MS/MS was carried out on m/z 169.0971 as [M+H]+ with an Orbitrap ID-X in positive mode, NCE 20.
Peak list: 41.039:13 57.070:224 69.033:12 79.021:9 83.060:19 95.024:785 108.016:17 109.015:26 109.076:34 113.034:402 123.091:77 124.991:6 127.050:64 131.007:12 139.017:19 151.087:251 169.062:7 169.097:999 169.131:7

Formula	C8H12N2O2
Smiles	CCC(C)n1ccc(C(=O)O)n1
